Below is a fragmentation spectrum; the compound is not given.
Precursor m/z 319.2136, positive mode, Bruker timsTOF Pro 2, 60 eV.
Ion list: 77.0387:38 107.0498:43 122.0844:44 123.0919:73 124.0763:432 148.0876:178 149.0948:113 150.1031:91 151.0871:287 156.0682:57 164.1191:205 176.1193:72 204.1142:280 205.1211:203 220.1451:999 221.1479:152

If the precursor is [M+H]+, then M = 319.2136 - 1.0073 = 318.2063 Da.
13 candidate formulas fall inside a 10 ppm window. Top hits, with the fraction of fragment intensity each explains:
C17H26N4O2 +2.3 ppm, 95%
C15H31N2O3P -2.8 ppm, 67%
C12H27ClN8 +5.0 ppm, 53%
C10H23FN10O +7.2 ppm, 88%
Fragment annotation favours C17H26N4O2, with a +2.3 ppm error and RDBE of 7.
Fragments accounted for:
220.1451 C12H18N3O+, loss of C5H9NO
204.1142 C11H14N3O+, loss of C6H13NO
164.1191 C9H14N3+, loss of C8H13NO2
151.0871 C8H11N2O+, loss of C9H16N2O
150.1031 C8H12N3+, loss of C9H15NO2
149.0948 C10H13O+, loss of C7H14N4O
148.0876 C8H10N3+, loss of C9H17NO2
124.0763 C7H10NO+, loss of C10H17N3O
123.0919 C7H11N2+, loss of C10H16N2O2
Fragment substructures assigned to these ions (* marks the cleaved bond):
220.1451 *C1(O)CCCN(c2ccnc(C(C)C)n2)C1
123.0919 *c1ccnc(C(C)C)n1
Output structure CC(C)c1nccc(N2CCCC(O)(C(=O)N3CCCC3)C2)n1, formula C17H26N4O2.
